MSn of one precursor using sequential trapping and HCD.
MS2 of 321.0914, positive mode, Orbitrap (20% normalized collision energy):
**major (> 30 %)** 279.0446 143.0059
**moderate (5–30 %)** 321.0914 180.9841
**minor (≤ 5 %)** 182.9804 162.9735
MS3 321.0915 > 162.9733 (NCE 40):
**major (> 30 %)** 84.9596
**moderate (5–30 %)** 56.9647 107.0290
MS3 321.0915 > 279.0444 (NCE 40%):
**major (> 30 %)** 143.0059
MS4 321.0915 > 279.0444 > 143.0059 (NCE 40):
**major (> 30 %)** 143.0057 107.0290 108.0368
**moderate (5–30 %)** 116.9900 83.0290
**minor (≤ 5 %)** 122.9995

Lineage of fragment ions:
C15H15ClFN4O+ -(C3H6)-> C12H9ClFN4O+ -(C5H4N4O)-> C7H5ClF+
ADDUCT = [M+H]+
FORMULA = C15H14ClFN4O
SMILES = c1ccc(Cn2cnc3c(cnn3C(C)C)c2=O)c(F)c1Cl
